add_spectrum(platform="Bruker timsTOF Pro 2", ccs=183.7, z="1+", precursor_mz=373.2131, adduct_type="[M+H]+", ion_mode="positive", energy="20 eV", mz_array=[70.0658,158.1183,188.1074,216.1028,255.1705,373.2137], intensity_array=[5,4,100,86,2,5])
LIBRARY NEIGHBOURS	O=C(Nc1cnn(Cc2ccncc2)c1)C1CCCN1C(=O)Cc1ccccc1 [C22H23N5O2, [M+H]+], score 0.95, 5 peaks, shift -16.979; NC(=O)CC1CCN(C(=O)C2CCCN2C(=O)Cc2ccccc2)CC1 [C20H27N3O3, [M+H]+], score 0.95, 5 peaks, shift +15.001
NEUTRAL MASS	372.2049
CANDIDATE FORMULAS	C13H30ClFN6O3 (+1.7 ppm), C21H28N2O4 (+2.5 ppm), C21H28F4O (-4.8 ppm), C11H30Cl2N10 (+7.1 ppm), C11H32N8O2S2 (-8.4 ppm); 55 CHNOPSFCl formulas within 10 ppm
FORMULA	C21H28N2O4
FRAGMENTS	216.1028 C13H14NO2+; 188.1074 C12H14NO+; 158.1183 C8H16NO2+; 70.0658 C4H8N+
SMILES	O=C(O)CCC1CCCN(C(=O)C2CCCN2C(=O)Cc2ccccc2)C1
